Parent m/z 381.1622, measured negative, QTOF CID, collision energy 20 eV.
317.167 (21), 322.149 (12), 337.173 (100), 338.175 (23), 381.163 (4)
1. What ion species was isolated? [M-H]-
2. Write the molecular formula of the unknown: C22H23FN2O3
3. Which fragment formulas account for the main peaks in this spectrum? 337.173 C21H22FN2O-
4. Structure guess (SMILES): COc1ccc2[nH]cc(C3CCN(C(C(=O)O)c4ccc(F)cc4)CC3)c2c1
